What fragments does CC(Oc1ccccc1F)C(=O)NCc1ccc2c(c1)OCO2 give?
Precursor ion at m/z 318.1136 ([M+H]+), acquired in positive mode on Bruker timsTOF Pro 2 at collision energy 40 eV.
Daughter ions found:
1) 77.0389	58 C6H5+
2) 79.0544	30 C6H7+
3) 105.0336	31 C7H5O+
4) 135.0446	999 C8H7O2+
5) 139.0561	70 C8H8FO+
